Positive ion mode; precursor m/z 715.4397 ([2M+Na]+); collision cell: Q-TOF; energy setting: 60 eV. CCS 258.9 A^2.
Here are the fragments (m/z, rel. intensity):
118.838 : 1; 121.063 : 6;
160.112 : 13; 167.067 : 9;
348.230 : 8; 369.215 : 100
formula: C20H30N2O3
smiles: CN(CC1(O)CCN(Cc2ccccc2)C1)C(=O)C1(O)CC(C)(C)C1
